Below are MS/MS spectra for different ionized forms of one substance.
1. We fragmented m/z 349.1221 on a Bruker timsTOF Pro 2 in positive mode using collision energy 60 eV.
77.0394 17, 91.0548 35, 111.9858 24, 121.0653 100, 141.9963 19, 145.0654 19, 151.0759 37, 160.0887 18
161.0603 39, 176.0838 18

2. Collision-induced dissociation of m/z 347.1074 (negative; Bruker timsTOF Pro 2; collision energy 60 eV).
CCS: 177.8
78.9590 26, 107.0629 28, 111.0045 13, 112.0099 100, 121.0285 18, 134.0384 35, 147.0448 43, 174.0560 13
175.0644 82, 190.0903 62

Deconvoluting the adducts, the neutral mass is 348.1148 from 349.1221 as [M+H]+; 348.1147 from 347.1074 as [M-H]-.
Formula: C17H20N2O4S
Fragments: from the [M-H]- precursor, 175.0644 C10H9NO2-; 147.0448 C9H7O2-; 134.0384 C8H6O2-; 121.0285 C7H5O2-; 112.0099 C4H4N2S-
Smiles: C1(c2ccc(OC)cc2OC)CCCN1Cc1nc(C(=O)O)cs1
